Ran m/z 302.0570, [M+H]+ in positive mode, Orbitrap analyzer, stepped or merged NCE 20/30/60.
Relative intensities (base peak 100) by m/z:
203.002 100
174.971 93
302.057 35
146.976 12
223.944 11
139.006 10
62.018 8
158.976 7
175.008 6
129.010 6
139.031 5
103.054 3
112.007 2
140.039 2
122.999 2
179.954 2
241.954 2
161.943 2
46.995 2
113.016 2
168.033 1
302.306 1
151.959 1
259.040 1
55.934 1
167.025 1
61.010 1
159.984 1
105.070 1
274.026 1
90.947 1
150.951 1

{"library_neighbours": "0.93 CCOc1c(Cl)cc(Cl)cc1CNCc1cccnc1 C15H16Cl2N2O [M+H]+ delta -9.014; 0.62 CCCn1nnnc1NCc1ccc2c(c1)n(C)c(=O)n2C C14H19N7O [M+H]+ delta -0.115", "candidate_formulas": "C11H13Cl2N5O (0.0 ppm), C10H7N9OS (+1.0 ppm), C8H12N7O2PS (-4.5 ppm); 27 CHNOPSFCl formulas within 5 ppm", "formula": "C11H13Cl2N5O", "fragments": "203.002 C9H9Cl2O+; 174.971 C7H5Cl2O+; 146.976 C6H5Cl2+", "smiles": "CCOc1c(Cl)cc(Cl)cc1CNc1nnnn1C"}
